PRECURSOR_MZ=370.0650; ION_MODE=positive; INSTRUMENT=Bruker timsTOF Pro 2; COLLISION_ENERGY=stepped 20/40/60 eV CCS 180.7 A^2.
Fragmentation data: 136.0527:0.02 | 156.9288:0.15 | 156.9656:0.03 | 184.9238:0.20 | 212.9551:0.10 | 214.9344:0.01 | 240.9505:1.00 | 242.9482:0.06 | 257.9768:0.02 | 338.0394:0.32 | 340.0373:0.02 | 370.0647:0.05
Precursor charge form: [M+H]+. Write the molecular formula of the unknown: C16H20BrNO4. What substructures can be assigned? amide, methoxy, benzene ring, aryl bromide. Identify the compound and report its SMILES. COC1(C(C)NC(=O)c2cc(Br)c3c(c2)OCCO3)CCC1.
